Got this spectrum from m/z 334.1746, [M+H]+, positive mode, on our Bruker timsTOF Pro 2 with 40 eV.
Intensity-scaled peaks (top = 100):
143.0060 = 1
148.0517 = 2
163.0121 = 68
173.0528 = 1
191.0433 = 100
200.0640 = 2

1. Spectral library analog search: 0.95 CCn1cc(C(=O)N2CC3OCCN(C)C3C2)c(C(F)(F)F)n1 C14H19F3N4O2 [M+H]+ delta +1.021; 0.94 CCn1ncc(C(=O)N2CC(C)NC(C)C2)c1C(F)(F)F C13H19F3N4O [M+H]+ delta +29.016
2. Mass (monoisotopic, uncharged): 333.1664
3. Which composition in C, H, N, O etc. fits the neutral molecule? C15H22F3N3O2
4. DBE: 5
5. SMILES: CCn1cc(C(=O)N2CCCOC(C(C)C)C2)c(C(F)(F)F)n1
